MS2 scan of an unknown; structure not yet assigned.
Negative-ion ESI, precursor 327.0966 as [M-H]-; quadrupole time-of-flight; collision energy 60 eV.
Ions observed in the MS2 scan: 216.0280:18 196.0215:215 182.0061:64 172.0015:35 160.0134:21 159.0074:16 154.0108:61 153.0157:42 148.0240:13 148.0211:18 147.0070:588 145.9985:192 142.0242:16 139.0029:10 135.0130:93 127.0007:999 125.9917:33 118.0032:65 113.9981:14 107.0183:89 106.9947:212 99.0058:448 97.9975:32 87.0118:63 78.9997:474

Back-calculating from [M-H]-, 327.0966 + 1.0073 yields a neutral mass of 328.1039 Da.
Exam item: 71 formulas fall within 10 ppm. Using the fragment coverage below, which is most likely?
C8H15F3N8OS -0.9 ppm, 97%
C15H15F3N2O3 +1.2 ppm, 100%
C15H18F2N2O2S -5.6 ppm, 100%
Parsimony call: C15H15F3N2O3 (+1.2 ppm, RDBE 8) beats C15H18F2N2O2S, which covers the fragments equally but needs more heteroatom kinds.
Assigned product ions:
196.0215 C9H4F2NO2-, loss of C6H10FNO
182.0061 C8H2F2NO2-, loss of C7H12FNO
147.0070 C6H2F3O-, loss of C9H12N2O2
145.9985 C6HF3O-, loss of C9H13N2O2
118.0032 C5HF3-, loss of C10H13N2O3
Explained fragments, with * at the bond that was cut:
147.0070 *c1cc(F)c(F)c(O)c1F
145.9985 *c1cc(F)c(F)c(O)c1F
Hence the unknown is Cc1noc(C)c1CCCNC(=O)c1cc(F)c(F)c(O)c1F, corresponding to C15H15F3N2O3.
